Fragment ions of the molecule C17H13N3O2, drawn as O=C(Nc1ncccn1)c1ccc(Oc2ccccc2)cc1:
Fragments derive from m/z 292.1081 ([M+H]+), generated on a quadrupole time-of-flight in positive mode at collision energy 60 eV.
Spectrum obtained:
mz: 77.0400; i: 0.04; annotation: C6H5+
mz: 91.0556; i: 0.03
mz: 115.0551; i: 1.00
mz: 121.0296; i: 0.03; annotation: C7H5O2+
mz: 139.0552; i: 0.03; annotation: C11H7+
mz: 141.0707; i: 0.57; annotation: C11H9+
mz: 168.0579; i: 0.06; annotation: C10H6N3+
mz: 197.0613; i: 0.06; annotation: C13H9O2+
CCS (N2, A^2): 171.8
